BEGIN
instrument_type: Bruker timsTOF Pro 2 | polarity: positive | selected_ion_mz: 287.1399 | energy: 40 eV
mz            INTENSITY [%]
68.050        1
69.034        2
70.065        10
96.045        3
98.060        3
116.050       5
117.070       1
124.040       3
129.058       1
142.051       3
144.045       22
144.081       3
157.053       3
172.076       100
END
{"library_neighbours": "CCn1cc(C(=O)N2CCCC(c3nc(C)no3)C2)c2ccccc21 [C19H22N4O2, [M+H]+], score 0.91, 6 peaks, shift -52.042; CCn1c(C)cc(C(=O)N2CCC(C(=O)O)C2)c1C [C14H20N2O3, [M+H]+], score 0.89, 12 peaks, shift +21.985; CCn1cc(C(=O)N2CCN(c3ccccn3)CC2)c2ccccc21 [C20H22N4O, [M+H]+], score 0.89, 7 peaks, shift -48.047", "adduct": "[M+H]+", "formula": "C16H18N2O3", "diagnostic_ions": "70.065 = pyrrolinium (proline/pyrrolidine immonium)", "groups": "carboxylic acid, amide, benzene ring, indole, pyrrolidine", "smiles": "CCn1cc(C(=O)N2CCC(C(=O)O)C2)c2ccccc21", "name": "1-(1-ethyl-1H-indole-3-carbonyl)pyrrolidine-3-carboxylic acid"}
